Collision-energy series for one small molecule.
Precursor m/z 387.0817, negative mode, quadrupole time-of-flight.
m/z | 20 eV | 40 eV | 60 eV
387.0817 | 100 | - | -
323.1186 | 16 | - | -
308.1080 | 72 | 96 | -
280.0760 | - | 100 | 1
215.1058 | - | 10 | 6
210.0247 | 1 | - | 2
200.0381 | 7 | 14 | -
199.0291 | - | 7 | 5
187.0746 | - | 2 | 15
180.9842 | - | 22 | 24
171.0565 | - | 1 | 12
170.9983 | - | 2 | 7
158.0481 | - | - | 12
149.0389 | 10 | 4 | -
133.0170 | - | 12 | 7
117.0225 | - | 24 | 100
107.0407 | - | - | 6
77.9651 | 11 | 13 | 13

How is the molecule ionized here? [M-H]-
MS2 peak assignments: 308.1080 C14H18N3O3S-; 280.0760 C12H14N3O3S-; 171.0565 C10H7N2O-; 149.0389 C4H9N2O2S-; 77.9651 NO2S-
Suggest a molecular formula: C14H20N4O5S2
Write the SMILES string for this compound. c1c(S(=O)(=O)CC)ccc2oc(CN3CCN(S(N)(=O)=O)CC3)nc12
